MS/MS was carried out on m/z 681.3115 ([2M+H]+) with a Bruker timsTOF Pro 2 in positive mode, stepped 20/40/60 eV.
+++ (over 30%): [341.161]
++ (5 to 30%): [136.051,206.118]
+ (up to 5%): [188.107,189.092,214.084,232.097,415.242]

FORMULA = C18H20N4O3
FRAGMENTS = 341.161 C18H21N4O3+, 206.118 C12H16NO2+, 136.051 C6H6N3O+
GROUPS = carboxylic acid, urea, benzene ring, piperidine
SMILES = Cc1nnccc1NC(=O)N1CCC(c2ccccc2C(=O)O)CC1
